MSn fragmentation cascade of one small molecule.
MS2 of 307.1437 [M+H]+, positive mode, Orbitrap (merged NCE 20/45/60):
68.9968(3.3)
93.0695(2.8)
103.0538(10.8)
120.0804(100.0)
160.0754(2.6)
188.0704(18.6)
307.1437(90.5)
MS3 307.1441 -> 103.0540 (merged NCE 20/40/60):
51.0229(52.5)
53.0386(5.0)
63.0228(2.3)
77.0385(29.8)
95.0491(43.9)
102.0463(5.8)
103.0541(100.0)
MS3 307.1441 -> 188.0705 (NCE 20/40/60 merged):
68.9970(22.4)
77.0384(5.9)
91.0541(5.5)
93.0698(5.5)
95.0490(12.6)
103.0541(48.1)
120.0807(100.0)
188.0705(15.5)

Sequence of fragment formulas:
C19H19N2O2+ -(C11H12N2O2)-> C8H7+
C19H19N2O2+ -(C8H9N)-> C11H10NO2+
Which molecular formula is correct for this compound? C19H18N2O2. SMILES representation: c1ccc(C2COC(CC3=NC(c4ccccc4)CO3)=N2)cc1.
